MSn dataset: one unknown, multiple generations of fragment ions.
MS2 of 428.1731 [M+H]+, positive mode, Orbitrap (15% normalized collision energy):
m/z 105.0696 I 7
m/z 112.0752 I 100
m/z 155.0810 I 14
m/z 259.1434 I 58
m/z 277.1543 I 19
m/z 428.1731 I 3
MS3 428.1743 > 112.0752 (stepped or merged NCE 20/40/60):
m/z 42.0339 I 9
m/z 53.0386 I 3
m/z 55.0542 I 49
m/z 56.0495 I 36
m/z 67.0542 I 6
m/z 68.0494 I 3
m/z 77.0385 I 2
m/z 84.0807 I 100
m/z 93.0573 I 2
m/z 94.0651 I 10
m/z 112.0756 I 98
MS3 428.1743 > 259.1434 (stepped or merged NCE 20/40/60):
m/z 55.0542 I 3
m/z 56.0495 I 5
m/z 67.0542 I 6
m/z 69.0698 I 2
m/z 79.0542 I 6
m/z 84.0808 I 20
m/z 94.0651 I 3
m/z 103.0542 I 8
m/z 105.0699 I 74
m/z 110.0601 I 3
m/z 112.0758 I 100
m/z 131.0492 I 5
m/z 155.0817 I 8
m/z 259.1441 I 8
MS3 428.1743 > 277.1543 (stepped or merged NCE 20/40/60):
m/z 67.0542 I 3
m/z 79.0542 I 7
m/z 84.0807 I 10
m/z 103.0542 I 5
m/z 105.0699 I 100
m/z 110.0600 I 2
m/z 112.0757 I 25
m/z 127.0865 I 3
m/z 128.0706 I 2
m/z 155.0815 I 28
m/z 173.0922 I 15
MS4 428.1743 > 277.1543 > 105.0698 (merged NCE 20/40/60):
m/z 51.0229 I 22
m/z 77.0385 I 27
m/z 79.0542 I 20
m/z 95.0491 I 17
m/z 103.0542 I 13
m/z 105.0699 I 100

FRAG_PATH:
C23H27ClN3O3+ -(C17H17ClN2O2)-> C6H10NO+
C23H27ClN3O3+ -(C8H8ClNO)-> C15H19N2O2+
{"formula": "C23H26ClN3O3", "class": "Benzoxazines", "smiles": "CC(NC(=O)C1CCN(C(=O)N2CCOc3ccc(Cl)cc32)CC1)c1ccccc1", "name": "1-(6-CHLORO-3,4-DIHYDRO-2H-1,4-BENZOXAZINE-4-CARBONYL)-N-(1-PHENYLETHYL)PIPERIDINE-4-CARBOXAMIDE"}
